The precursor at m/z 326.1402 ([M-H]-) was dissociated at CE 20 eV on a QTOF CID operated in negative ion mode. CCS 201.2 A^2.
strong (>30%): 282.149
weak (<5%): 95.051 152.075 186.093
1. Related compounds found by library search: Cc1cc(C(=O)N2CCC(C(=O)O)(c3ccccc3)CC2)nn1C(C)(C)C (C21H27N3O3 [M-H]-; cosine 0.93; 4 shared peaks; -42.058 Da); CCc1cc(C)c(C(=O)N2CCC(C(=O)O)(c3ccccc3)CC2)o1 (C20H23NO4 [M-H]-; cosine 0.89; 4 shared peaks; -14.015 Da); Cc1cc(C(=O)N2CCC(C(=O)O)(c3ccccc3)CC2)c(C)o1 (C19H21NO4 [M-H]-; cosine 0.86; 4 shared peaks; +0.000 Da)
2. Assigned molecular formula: C19H21NO4
3. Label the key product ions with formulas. 282.149 C18H20NO2-
4. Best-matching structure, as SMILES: Cc1cc(C(=O)N2CCC(C(=O)O)(c3ccccc3)CC2)oc1C
5. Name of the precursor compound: 1-(4,5-dimethylfuran-2-carbonyl)-4-phenylpiperidine-4-carboxylic acid
